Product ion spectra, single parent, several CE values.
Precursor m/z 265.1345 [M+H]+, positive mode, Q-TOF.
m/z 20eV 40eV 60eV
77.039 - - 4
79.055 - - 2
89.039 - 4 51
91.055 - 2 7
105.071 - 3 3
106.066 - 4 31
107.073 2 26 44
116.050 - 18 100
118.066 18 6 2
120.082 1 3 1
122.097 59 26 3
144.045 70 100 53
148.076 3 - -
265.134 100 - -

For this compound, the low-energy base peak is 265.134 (C17H17N2O+) and the high-energy base peak is 116.050 (C8H6N+).
fragments: 144.045 C9H6NO+; 122.097 C8H12N+; 118.066 C8H8N+; 116.050 C8H6N+; 107.073 C7H9N+; 106.066 C7H8N+; 89.039 C7H5+
formula: C17H16N2O
smiles: Cc1ccc(NC(=O)c2c[nH]c3ccccc23)c(C)c1
